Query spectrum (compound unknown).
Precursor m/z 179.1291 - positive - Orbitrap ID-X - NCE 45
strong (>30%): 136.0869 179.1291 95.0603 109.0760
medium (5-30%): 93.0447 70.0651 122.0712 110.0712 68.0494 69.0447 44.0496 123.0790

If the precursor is [M+H]+, then M = 179.1291 - 1.0073 = 178.1218 Da.
The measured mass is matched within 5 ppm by C9H14N4 alone (-0.1 ppm, RDBE 5).
Diagnostic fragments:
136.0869 C7H10N3+, loss of C2H5N
122.0712 C6H8N3+, loss of C3H7N
95.0603 C5H7N2+, loss of C4H8N2
93.0447 C5H5N2+, loss of C4H10N2
70.0651 C4H8N+, loss of C5H7N3
Result: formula C9H14N4, SMILES n1ccc(N2CCNCC2)nc1C
